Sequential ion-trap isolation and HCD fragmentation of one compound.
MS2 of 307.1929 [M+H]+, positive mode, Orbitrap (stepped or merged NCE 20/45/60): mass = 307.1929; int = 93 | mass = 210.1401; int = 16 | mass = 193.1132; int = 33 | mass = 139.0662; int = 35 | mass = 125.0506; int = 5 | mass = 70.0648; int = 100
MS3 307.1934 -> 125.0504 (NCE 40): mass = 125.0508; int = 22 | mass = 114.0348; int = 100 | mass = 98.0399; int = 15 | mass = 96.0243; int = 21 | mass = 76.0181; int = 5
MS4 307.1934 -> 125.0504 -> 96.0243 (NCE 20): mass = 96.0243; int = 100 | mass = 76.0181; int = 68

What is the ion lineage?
C16H24FN4O+ -(C10H18N2O)-> C6H6FN2+ -(CH3N)-> C5H3FN+
Empirical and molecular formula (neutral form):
C16H23FN4O
What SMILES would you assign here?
O=C(NCC1CCCN(c2ccc(F)cn2)C1)C1CCCN1
